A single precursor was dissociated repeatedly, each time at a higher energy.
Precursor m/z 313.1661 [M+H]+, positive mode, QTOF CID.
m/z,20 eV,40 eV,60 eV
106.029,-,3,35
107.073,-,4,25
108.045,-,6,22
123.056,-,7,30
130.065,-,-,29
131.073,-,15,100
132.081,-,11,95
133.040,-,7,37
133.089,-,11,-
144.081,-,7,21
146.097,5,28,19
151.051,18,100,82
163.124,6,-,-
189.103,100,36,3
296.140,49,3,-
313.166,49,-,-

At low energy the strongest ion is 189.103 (C11H13N2O+), but at high energy 131.073 (C9H9N+) outgrows it.
MS2 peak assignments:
296.140 C17H18N3O2+; 189.103 C11H13N2O+; 151.051 C7H7N2O2+; 146.097 C10H12N+; 144.081 C10H10N+; 133.089 C9H11N+; 133.040 C7H5N2O+; 132.081 C9H10N+
Formula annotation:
C17H20N4O2
Assigned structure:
Cc1cccc(C2CCCN2C(=O)c2cc(C(N)=O)cn2C)n1
